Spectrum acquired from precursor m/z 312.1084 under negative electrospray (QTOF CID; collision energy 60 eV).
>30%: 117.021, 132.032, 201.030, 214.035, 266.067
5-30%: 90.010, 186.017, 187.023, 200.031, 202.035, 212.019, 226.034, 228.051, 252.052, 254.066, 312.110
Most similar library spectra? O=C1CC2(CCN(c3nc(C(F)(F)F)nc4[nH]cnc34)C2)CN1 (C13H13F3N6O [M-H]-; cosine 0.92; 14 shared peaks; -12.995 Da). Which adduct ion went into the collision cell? [M-H]-. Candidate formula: C13H14F3N5O. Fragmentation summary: 266.067 C11H7F3N5-, 214.035 C7H3F3N5-, 117.021 C5HN4-. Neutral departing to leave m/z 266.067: C2H6O. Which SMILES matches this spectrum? FC(F)(F)c1nc(N2CCC3(CCOC3)C2)c2nc[nH]c2n1. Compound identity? 6-{2-oxa-7-azaspiro[4.4]nonan-7-yl}-2-(trifluoromethyl)-9H-purine.
